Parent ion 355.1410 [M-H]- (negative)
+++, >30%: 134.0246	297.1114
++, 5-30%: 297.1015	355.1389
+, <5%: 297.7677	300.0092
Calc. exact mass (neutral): 356.1485
Candidate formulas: C18H20N4O4 (-0.5 ppm), C11H25FN6O2S2 (+5.1 ppm), C16H25FN4S2 (-6.2 ppm); 70 CHNOPSFCl formulas within 10 ppm
Q: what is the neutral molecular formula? C18H20N4O4
Annotate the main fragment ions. 297.1015 C15H13N4O3-; 134.0246 C7H4NO2-
How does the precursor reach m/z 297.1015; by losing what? C3H6O
Rings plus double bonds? 11
Annotation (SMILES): NC(=O)COc1ccc(NC(=O)c2cncc(N3CCOCC3)c2)cc1
Instrument: Bruker timsTOF Pro 2
Which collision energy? 20/40/60 eV combined
CCS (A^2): 217.0
